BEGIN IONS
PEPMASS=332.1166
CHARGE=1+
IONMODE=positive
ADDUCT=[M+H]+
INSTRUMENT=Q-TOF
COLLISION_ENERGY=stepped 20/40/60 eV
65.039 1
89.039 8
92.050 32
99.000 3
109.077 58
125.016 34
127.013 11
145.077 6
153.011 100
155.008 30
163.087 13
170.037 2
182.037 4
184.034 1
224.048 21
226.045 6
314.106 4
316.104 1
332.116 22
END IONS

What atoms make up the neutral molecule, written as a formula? C17H18ClN3O2
So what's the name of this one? 3-[(2-chloro-3-methylphenyl)formamido]-N-[(pyridin-2-yl)methyl]propanamide
Structure, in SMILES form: Cc1cccc(C(=O)NCCC(=O)NCc2ccccn2)c1Cl
